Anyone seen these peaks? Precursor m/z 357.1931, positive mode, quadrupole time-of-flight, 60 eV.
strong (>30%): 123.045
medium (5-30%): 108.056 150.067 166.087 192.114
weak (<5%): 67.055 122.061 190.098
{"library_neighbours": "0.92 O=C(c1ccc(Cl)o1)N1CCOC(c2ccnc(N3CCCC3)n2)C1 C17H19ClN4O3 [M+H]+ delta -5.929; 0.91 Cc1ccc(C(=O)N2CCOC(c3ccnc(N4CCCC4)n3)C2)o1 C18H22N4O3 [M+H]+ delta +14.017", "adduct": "[M+H]+", "neutral_mass": "356.1848", "formula": "C19H24N4O3", "fragments": "192.114 C10H14N3O+, 166.087 C9H12NO2+, 150.067 C7H8N3O+, 123.045 C7H7O2+, 108.056 C5H6N3+", "smiles": "Cc1cc(C)c(C(=O)N2CCOC(c3ccnc(N4CCCC4)n3)C2)o1"}
